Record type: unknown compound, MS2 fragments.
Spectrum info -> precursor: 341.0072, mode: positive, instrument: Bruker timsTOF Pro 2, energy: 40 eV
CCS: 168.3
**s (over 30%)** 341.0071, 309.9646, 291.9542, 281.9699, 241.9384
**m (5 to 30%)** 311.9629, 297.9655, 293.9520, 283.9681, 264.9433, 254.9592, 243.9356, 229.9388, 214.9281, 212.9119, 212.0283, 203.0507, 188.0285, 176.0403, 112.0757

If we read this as [M+H]+, the neutral should be 341.0072 - 1.0073 = 339.9999 Da.
Allowing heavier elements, C12H13BrN4OS fits at +1.7 ppm (RDBE 8).
Sub-formulas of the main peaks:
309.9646 C11H9BrN3OS+, loss of methylamine (CH5N)
291.9542 C11H7BrN3S+, loss of CH7NO
281.9699 C10H9BrN3S+, loss of C2H5NO
241.9384 C7H5BrN3S+, loss of C5H9NO
229.9388 C6H5BrN3S+, loss of C6H9NO
212.9119 C6H2BrN2S+, loss of C6H12N2O
112.0757 C6H10NO+, loss of C6H4BrN3S
The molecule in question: 1-{6-bromothieno[3,2-d]pyrimidin-4-yl}-N-methylpyrrolidine-3-carboxamide (C12H13BrN4OS), SMILES CNC(=O)C1CCN(c2ncnc3cc(Br)sc23)C1.
